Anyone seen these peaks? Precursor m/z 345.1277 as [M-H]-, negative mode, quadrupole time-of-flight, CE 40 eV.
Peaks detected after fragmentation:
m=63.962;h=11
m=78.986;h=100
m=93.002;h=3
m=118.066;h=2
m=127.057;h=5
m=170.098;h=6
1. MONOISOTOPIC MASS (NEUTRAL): 346.1351
2. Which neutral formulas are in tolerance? C18H22N2O3S (-0.4 ppm), C16H16F2N6O (-1.1 ppm), C11H22N8OS2 (-2.4 ppm), C9H27N6O2PS2 (-7.2 ppm), C13H28FO5PS (-8.5 ppm); 78 CHNOPSFCl formulas within 10 ppm
3. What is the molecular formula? C18H22N2O3S
4. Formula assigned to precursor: C18H21N2O3S-
5. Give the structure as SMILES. CC(NC(=O)N1CCC(S(C)(=O)=O)C1)c1ccc2ccccc2c1
